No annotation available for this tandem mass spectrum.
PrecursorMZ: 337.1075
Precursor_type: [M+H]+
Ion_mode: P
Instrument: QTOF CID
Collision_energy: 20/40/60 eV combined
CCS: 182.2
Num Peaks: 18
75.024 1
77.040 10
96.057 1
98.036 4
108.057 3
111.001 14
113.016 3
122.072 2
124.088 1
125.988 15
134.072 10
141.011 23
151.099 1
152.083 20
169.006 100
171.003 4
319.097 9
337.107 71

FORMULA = C15H17ClN4O3
SMILES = COc1cc(C(=O)NCC2CCC(c3ncn[nH]3)O2)ccc1Cl
